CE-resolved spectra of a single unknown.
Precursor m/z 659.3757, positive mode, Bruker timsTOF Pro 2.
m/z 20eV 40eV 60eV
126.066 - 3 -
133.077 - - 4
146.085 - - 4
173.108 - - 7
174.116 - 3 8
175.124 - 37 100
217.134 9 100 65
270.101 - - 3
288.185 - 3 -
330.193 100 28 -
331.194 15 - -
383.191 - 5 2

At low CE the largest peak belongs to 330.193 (C17H24N5O2+); by high CE, 175.124 (C11H15N2+) is largest.
Ionized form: [2M+H]+
Suggest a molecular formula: C17H23N5O2
Structure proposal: C1(C)CN(Cc2nc(N(C)C)no2)c2ccccc2N(C(C)=O)C1
